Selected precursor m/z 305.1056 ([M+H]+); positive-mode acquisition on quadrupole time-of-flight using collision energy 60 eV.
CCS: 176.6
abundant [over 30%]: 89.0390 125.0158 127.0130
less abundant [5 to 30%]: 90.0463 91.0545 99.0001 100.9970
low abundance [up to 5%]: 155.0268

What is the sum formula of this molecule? C16H17ClN2O2
What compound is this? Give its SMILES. COc1ccc(Cl)cc1CNc1ccc(C(N)=O)c(C)c1
Compound: 4-{[(5-chloro-2-methoxyphenyl)methyl]amino}-2-methylbenzamide
